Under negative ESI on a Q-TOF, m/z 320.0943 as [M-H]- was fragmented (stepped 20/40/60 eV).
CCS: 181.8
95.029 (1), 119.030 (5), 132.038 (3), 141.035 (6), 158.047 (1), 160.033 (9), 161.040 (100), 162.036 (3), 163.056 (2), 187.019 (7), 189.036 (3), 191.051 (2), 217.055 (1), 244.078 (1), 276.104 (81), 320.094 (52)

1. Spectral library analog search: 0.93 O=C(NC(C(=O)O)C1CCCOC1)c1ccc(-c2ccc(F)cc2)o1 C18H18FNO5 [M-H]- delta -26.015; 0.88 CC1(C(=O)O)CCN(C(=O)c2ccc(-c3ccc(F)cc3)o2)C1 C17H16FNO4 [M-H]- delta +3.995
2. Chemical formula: C16H16FNO5
3. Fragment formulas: 276.104 C15H15FNO3-, 161.040 C10H6FO-, 160.033 C10H5FO-, 141.035 C10H5O-
4. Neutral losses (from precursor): CO2 (carbon dioxide) to 276.104
5. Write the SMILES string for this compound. COCCC(NC(=O)c1ccc(-c2ccc(F)cc2)o1)C(=O)O
